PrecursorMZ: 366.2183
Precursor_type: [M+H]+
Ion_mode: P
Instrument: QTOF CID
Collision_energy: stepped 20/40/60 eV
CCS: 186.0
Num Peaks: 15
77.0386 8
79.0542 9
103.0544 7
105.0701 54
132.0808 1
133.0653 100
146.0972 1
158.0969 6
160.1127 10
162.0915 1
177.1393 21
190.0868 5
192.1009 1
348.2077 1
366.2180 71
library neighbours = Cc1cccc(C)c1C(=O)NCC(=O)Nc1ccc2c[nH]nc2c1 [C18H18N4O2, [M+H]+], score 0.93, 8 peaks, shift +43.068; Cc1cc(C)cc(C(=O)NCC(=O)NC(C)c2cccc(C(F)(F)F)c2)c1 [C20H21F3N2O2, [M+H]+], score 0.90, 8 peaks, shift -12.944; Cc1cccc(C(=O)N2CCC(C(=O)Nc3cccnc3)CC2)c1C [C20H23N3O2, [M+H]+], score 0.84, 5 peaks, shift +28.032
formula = C22H27N3O2
smiles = Cc1cc(C)cc(C(=O)NCC(=O)NCC2CCN(c3ccccc3)C2)c1
